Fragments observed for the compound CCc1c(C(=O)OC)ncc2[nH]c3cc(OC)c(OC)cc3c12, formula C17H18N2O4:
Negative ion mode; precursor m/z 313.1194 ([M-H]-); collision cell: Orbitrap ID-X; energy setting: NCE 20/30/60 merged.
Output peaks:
peak_list <- data.frame(mz = c(196.0634, 255.0766, 283.0713, 297.0870, 298.0947, 313.1182),
  RelativeIntensity = c(5, 100, 60, 5, 89, 58))
